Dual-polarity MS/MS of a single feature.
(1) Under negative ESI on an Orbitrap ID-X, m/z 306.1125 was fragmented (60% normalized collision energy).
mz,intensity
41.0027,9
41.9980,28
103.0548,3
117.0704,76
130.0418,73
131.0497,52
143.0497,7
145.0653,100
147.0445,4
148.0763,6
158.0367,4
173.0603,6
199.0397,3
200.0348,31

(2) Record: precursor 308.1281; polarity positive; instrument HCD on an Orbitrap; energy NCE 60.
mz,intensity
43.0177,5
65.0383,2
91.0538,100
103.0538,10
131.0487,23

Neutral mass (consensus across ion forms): 307.1198 from 306.1125 as [M-H]-, 307.1208 from 308.1281 as [M+H]+
What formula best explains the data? C19H17NO3. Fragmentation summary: from the [M+H]+ precursor, 131.0487 C9H7O+; 103.0538 C8H7+; 91.0538 C7H7+; 43.0177 C2H3O+. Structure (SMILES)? c1(CN2C(=O)C(O)=C(C(C)=O)C2c2ccccc2)ccccc1.
